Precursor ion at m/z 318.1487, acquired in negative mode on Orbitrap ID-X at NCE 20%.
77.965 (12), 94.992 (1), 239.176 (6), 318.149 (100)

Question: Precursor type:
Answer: [M-H]-
Question: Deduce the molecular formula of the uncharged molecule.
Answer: C13H25N3O4S
Question: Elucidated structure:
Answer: NS(=O)(=O)N1CCC(C(=O)NC2CCC(CO)CC2)CC1
